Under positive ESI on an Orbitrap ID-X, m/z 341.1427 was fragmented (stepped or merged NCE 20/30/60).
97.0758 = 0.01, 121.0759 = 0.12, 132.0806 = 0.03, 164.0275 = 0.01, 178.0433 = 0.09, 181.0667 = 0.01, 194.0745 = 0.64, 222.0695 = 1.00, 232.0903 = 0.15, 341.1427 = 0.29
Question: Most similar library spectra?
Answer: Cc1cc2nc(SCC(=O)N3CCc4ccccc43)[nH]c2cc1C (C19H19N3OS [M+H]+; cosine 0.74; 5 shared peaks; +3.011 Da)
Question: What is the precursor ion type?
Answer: [M+H]+
Question: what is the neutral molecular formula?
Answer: C18H20N4OS
Question: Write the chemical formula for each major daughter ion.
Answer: 222.0695 C10H12N3OS+; 194.0745 C9H12N3S+; 178.0433 C8H8N3S+
Question: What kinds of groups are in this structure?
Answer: amide; thioether; benzene ring; pyrrolidine; pyrimidine
Question: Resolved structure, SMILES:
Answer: n1cnc(SCC(=O)N2CCc3ccccc32)cc1N1CCCC1
